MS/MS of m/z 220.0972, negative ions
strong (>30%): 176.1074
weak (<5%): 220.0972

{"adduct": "[M-H]-", "formula": "C12H15NO3", "precursor_ion": "C12H14NO3-", "neutral_losses": "CO2 (carbon dioxide) to 176.1074", "smiles": "CC(C)(C)NC(=O)c1ccc(C(=O)O)cc1", "name": "4-(tert-butylcarbamoyl)benzoic acid", "instrument": "Orbitrap ID-X", "collision_energy": "NCE 30%"}
